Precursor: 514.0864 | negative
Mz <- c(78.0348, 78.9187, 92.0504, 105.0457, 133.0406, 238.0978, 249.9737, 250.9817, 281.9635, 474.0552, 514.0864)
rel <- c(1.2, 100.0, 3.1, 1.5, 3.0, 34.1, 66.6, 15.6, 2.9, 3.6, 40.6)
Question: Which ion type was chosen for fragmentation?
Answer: [M-H]-
Question: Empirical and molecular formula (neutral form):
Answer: C26H22BrN5O2
Question: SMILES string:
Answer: C#CCN(Cc1cc2c(=O)nc(C)[nH]c2cc1Br)c1ccc(C(=O)NCc2cccnc2)cc1
Question: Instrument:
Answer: Orbitrap ID-X, MSn scans merged into one pseudo-MS2
Question: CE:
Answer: stepped or merged NCE 20/40/45/60
